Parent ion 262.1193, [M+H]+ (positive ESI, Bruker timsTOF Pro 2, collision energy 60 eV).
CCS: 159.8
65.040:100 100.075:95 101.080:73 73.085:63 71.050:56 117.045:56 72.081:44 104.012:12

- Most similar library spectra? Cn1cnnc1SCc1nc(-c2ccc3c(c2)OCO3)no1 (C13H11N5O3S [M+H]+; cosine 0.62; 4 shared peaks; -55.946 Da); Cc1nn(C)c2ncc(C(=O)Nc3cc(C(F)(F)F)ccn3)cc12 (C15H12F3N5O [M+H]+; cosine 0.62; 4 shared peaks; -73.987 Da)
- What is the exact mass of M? 261.1113
- Formulas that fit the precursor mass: C8H18F3N3OS (-0.9 ppm), C13H15N3O3 (+2.6 ppm), C8H15F4N3O2 (+7.6 ppm), C13H15F4N (-7.8 ppm); 15 CHNOPSFCl formulas within 10 ppm
- Formula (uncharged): C13H15N3O3
- Determine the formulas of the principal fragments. 100.075 C5H10NO+; 71.050 C4H7O+; 65.040 C5H5+
- Tentative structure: Oc1cccc(-c2noc(CNC3CCOC3)n2)c1
